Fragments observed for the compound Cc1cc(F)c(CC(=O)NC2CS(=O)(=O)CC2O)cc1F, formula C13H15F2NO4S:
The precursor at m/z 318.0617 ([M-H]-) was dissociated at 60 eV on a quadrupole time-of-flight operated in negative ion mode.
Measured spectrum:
mass = np.array([63.9625, 78.9851, 101.0394, 121.0469, 141.0518, 192.0020, 209.0507])
y = np.array([16, 14, 15, 12, 100, 2, 2])
assignment = ["O2S-", "CH3O2S-", "C8H5-", "", "C8H7F2-", "C10H2F2O2-", ""]
Collision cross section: 180.2
